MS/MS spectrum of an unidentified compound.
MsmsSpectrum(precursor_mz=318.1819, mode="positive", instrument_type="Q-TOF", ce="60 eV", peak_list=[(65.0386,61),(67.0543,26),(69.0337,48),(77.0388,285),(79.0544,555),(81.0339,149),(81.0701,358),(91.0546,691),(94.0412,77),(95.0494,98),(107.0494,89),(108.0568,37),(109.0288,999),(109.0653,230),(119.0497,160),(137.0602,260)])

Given [M+H]+, one obtains M = 318.1819 - 1.0073 = 317.1746 Da.
Candidate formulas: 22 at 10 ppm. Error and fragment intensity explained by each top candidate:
C10H23N9OS 0.0 ppm, 100%
C17H23N3O3 +2.2 ppm, 100%
C11H24N7O2P +5.4 ppm, 100%
C10H20FN9O2 +7.0 ppm, 100%
Equal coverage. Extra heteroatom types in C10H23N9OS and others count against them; C17H23N3O3 stands (+2.2 ppm, RDBE 8).
Diagnostic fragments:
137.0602 C8H9O2+, loss of C9H15N3O
91.0546 C7H7+, loss of C10H17N3O3
81.0701 C6H9+, loss of C11H15N3O3
79.0544 C6H7+, loss of C11H17N3O3
77.0388 C6H5+, loss of C11H19N3O3
Suggested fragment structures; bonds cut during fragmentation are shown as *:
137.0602 *C(=O)c1occc1C(C)C
Structure: CC(C)c1ccoc1C(=O)NC(c1nc(C2CC2)no1)C(C)C (C17H23N3O3).
FYI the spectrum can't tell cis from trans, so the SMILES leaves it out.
